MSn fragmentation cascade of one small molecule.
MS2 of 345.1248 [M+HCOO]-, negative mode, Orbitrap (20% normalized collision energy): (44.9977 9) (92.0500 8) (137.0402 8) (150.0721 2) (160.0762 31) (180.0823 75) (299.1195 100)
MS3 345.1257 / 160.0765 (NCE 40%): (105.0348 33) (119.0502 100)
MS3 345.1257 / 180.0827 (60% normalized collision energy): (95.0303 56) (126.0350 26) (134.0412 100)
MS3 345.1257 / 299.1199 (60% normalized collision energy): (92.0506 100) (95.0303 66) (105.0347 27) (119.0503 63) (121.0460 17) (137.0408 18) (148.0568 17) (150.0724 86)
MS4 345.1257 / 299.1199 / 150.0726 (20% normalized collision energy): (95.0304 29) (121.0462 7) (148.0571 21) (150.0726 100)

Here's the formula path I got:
C18H18FN2O4-, minus C8H8FNO3 gives C10H10NO-
C18H18FN2O4-, minus C8H7NO3 gives C10H11FNO-
C18H18FN2O4-, minus CH2O2 gives C17H16FN2O2-, minus C8H7NO2 gives C9H9FN-
formula: C17H17FN2O2
smiles: O=C(Nc1ccccc1)N1CCOC(c2ccc(F)cc2)C1
